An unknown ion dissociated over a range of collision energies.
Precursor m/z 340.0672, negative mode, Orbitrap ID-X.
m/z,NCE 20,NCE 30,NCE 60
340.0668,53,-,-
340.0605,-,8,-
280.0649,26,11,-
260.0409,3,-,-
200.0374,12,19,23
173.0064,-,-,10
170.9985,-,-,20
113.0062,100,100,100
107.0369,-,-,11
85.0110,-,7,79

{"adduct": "[M-H]-", "formula": "C15H19NO4S2", "smiles": "S(=O)(=O)(NCCSCc1ccco1)c1ccc(OCC)cc1"}
